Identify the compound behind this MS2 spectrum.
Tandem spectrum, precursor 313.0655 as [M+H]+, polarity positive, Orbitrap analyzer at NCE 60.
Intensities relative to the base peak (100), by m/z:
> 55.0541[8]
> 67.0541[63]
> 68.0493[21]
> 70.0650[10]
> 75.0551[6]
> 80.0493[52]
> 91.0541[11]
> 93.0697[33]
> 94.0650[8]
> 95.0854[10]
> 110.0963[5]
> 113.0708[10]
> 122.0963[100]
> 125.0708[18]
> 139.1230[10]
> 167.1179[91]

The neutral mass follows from [M+H]+ as 313.0655 - 1.0073 = 312.0582 Da.
The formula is C12H17BrN4O (-1.1 ppm, RDBE 6).
Sub-formulas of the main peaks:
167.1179 C9H15N2O+, loss of C3H3BrN2
125.0708 C6H9N2O+, loss of C6H9BrN2
122.0963 C8H12N+, loss of C4H6BrN3O
93.0697 C7H9+, loss of C5H9BrN4O
91.0541 C7H7+, loss of C5H11BrN4O
80.0493 C5H6N+, loss of C7H12BrN3O
70.0650 C4H8N+, loss of C8H10BrN3O; pyrrolinium (proline/pyrrolidine immonium)
68.0493 C4H6N+, loss of C8H12BrN3O
67.0541 C5H7+, loss of C7H11BrN4O
Suggested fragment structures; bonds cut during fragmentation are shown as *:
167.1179 *C1CC2CCC(C1)N2CC(N)=O
125.0708 *C1CCC(*)N1CC(N)=O
122.0963 *CN1C2CCC1CC(*)C2
Formula C12H17BrN4O - structure NC(=O)CN1C2CCC1CC(n1cc(Br)cn1)C2.
